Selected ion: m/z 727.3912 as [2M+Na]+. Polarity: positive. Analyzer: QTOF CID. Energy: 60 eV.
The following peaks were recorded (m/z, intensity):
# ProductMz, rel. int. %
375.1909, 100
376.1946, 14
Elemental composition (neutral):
C19H24N6O
Annotate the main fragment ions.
375.1909 C19H24N6NaO+
